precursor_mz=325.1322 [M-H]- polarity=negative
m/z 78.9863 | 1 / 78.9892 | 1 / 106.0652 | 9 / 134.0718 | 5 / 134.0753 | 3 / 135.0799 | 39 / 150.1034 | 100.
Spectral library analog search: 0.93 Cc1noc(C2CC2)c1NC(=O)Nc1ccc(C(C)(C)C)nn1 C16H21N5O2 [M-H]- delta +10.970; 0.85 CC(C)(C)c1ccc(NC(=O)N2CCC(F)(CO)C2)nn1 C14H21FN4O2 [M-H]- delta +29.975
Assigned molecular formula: C14H22N4O3S
Major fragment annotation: 150.1034 C8H12N3-, 134.0718 C7H8N3-, 106.0652 C7H8N-
State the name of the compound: 1-(6-tert-butylpyridazin-3-yl)-3-(3-methyl-1,1-dioxo-1lambda6-thiolan-3-yl)urea
Q: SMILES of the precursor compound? CC1(NC(=O)Nc2ccc(C(C)(C)C)nn2)CCS(=O)(=O)C1
Instrument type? Bruker timsTOF Pro 2
Energy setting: 60 eV
Collision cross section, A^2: 185.2
